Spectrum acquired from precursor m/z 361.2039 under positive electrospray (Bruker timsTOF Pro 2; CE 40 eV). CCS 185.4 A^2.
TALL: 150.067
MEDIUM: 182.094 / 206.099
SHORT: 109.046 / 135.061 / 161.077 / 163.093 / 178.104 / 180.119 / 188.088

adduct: [M+H]+
formula: C19H25FN4O2
groups: methoxy; urea; benzene ring; pyrrolidine; pyrazole; aryl fluoride
smiles: COCCc1cc(NC(=O)N2CCCC2Cc2cccc(F)c2)n(C)n1
